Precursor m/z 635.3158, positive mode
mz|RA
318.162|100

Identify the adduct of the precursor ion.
[2M+H]+
Which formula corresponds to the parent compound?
C17H20FN3O2
Proposed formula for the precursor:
C34H41F2N6O4+
Which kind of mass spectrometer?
Bruker timsTOF Pro 2
Which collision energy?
20 eV
Collision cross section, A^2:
251.5
